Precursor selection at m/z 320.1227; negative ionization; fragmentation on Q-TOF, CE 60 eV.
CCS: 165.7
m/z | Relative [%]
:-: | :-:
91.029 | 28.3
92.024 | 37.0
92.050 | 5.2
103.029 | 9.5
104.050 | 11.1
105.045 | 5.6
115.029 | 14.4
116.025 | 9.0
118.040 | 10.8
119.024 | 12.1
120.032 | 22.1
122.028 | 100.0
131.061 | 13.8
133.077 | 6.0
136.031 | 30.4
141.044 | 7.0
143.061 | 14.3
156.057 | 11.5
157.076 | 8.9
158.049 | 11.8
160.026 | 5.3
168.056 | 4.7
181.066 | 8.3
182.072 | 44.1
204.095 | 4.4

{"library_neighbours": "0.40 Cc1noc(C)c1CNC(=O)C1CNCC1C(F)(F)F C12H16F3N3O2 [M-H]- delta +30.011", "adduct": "[M-H]-", "formula": "C13H18F3N3O3", "smiles": "C(c1nccn1CC(F)(F)F)N1CCCC1(COC)C(=O)O", "name": "2-(methoxymethyl)-1-{[1-(2,2,2-trifluoroethyl)-1H-imidazol-2-yl]methyl}pyrrolidine-2-carboxylic acid"}
